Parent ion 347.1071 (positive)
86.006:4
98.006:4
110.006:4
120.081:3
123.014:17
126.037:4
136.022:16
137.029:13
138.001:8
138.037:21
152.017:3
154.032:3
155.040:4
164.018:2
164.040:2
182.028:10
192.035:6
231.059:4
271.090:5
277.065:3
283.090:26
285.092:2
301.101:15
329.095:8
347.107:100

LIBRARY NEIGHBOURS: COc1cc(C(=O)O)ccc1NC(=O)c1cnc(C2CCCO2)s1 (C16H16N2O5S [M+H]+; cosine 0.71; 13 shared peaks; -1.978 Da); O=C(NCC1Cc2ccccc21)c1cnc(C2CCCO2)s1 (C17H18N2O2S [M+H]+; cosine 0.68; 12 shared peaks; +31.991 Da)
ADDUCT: [M+H]+
FORMULA: C17H18N2O4S
FRAGMENTS: 283.090 C16H15N2OS+, 138.037 C7H8NS+, 123.014 C6H5NS+
RDBE: 10
GROUPS: carboxylic acid, amide, benzene ring, thiazole
NAME: (2R)-2-{[2-(oxolan-2-yl)-1,3-thiazol-5-yl]formamido}-3-phenylpropanoic acid
SMILES: c1(CC(NC(=O)c2cnc(C3CCCO3)s2)C(=O)O)ccccc1
INSTRUMENT: Bruker timsTOF Pro 2
COLLISION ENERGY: stepped 20/40/60 eV
CCS: 184.1
